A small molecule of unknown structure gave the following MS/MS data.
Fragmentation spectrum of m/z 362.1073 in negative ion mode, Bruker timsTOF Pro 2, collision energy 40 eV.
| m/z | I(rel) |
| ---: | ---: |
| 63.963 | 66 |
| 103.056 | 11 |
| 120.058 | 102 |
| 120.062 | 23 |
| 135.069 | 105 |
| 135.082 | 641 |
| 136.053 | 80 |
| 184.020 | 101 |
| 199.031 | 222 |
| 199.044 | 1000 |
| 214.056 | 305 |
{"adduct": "[M-H]-", "formula": "C18H21NO5S", "smiles": "COc1ccc(S(=O)(=O)NC(Cc2ccccc2)C(=O)O)c(C)c1C"}
